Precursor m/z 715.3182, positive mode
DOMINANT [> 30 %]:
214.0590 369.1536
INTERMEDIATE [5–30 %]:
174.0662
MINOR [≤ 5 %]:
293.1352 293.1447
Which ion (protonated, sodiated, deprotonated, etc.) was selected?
[2M+Na]+
Q: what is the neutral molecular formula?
C17H22N4O4
Assigned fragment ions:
369.1536 C17H22N4NaO4+, 174.0662 C9H8N3O+
Please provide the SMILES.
n1cc(C(=O)N2CCCC(COC)(C(=O)O)C2)c2nc(C)cc(C)n12
Which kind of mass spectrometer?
Bruker timsTOF Pro 2
Collision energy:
60 eV
Collision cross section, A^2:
255.9
